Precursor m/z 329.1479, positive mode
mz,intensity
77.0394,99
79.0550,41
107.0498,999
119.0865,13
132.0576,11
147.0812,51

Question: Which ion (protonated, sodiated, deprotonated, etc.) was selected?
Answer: [M+H]+
Question: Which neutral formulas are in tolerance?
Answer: C8H22Cl2N10 (+0.1 ppm), C13H29ClN2OS2 (-1.1 ppm), C16H19F3N2O2 (+2.3 ppm), C15H25N2O2PS (+9.7 ppm), C21H19F3 (-9.9 ppm); 50 CHNOPSFCl formulas within 10 ppm
Question: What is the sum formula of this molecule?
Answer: C16H19F3N2O2
Question: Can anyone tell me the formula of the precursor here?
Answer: C16H20F3N2O2+
Question: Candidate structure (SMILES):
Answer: O=C1C(N(Cc2cccc(O)c2)C2CC2)CCN1CC(F)(F)F
Question: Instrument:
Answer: Bruker timsTOF Pro 2
Question: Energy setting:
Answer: 40 eV
Question: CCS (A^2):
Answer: 169.5
